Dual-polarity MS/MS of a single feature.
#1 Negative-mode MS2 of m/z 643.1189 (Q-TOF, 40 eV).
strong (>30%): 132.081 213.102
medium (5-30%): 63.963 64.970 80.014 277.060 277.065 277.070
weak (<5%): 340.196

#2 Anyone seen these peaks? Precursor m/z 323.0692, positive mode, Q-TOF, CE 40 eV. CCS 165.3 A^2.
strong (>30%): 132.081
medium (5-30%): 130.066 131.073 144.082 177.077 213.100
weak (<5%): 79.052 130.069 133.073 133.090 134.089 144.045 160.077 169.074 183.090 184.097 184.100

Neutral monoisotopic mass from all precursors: 322.0631 from 643.1189 as [2M-H]-, 322.0619 from 323.0692 as [M+H]+.
1. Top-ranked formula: C14H14N2O5S
2. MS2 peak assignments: from the [2M-H]- precursor, 277.065 C13H13N2O3S-; 132.081 C9H10N-; 80.014 C4H2NO-; 64.970 HO2S-; 63.963 O2S-
3. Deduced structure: O=S(=O)(Cc1ccon1)N1CCC(C(=O)O)c2ccccc21
